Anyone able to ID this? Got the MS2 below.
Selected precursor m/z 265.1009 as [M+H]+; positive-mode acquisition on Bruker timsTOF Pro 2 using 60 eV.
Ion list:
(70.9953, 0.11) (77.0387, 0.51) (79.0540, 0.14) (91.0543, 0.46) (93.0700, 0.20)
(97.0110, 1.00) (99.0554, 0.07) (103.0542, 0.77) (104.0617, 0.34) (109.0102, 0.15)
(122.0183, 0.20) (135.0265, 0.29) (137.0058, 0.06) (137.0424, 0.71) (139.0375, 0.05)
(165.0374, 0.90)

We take [M+H]+, so the intact neutral weighs 265.1009 - 1.0073 = 264.0936 Da.
Accurate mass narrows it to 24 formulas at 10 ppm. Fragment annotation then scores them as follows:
C13H16N2O2S +1.4 ppm, 99%
C10H17FN2O3S -2.9 ppm, 65%
C8H17ClN6S +4.7 ppm, 80%
Fragment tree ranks C13H16N2O2S first (+1.4 ppm, RDBE 7).
Sub-formulas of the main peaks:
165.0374 C9H9OS+, loss of C4H8N2O
137.0424 C8H9S+, loss of C5H8N2O2
135.0265 C8H7S+, loss of C5H10N2O2
122.0183 C7H6S+, loss of C6H11N2O2
97.0110 C5H5S+, loss of C8H12N2O2
Structural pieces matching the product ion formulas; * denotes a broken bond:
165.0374 *C(=O)c1csc2c1CCCC2
137.0424 *c1csc2c1CCCC2
135.0265 *c1csc2c1CCCC2
It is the C13H16N2O2S compound drawn as O=C1CN(C(=O)c2csc3c2CCCC3)CCN1.
